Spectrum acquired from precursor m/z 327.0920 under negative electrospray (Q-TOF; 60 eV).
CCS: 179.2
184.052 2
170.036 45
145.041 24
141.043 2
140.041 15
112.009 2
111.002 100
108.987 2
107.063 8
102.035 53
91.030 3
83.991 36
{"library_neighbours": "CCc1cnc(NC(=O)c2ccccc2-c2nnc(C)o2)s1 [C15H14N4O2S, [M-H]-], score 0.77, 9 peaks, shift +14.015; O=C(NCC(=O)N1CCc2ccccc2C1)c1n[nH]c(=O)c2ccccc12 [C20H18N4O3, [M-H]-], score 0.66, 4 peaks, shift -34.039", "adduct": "[M-H]-", "formula": "C16H16N4O2S", "rdbe": "11", "name": "2-(5-methyl-1,3,4-oxadiazol-2-yl)-N-(5-propyl-1,3-thiazol-2-yl)benzamide", "smiles": "CCCc1cnc(NC(=O)c2ccccc2-c2nnc(C)o2)s1"}
